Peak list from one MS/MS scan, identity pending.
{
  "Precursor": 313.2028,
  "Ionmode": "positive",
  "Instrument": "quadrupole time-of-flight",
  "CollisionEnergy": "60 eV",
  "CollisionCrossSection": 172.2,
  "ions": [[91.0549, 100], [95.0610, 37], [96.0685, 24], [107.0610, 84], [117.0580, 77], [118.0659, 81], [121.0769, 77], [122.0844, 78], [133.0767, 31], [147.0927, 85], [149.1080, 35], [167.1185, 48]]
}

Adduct [M+H]+ -> M = 313.2028 - 1.0073 = 312.1955 Da
Of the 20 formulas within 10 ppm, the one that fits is C18H24N4O (+1.6 ppm, RDBE 9).
Product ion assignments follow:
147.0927 C9H11N2+, loss of C9H14N2O
122.0844 C7H10N2+, loss of C11H15N2O
118.0659 C8H8N+, loss of C10H17N3O
117.0580 C8H7N+, loss of C10H18N3O
107.0610 C6H7N2+, loss of C12H18N2O
These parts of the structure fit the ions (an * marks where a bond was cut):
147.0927 *CNc1cccc(C2CC2)n1
118.0659 *c1cccc(C2CC2)n1
117.0580 *c1cccc(C2CC2)n1
107.0610 *CNc1cccc(*)n1
Hence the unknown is Cn1ccnc1C1OCCCC1CNc1cccc(C2CC2)n1, corresponding to C18H24N4O.
A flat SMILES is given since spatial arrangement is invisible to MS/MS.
